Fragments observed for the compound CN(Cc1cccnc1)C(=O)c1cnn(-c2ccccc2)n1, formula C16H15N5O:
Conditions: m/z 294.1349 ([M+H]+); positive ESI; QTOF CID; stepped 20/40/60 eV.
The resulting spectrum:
MAJOR, over 30%:
92.050 [C6H6N+], 172.051 [C9H6N3O+], 294.136 [C16H16N5O+]
MODERATE, 5 to 30%:
89.039, 94.065 [C6H8N+], 116.049, 117.046 [C7H5N2+], 185.083 [C10H9N4+]
